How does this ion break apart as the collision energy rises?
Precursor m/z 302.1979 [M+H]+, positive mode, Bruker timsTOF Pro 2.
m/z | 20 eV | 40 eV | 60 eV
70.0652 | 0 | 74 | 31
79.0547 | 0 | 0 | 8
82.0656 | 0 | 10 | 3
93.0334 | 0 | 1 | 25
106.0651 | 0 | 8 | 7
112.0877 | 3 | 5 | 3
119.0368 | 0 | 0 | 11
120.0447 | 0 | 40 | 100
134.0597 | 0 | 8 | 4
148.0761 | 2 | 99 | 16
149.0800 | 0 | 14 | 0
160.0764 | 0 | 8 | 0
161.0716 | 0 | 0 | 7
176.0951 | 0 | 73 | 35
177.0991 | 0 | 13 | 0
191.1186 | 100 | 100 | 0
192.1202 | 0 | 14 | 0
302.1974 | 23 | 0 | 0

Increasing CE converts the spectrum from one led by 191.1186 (C11H15N2O+) to one led by 120.0447 (C7H6NO+).
{"fragments": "191.1186 C11H15N2O+; 176.0951 C8H10N5+; 148.0761 C9H10NO+; 120.0447 C7H6NO+; 93.0334 C6H5O+; 82.0656 C5H8N+; 70.0652 C4H8N+", "formula": "C16H23N5O", "smiles": "CCc1nnc(CN2CCN(c3ccccc3O)CC2)n1C"}
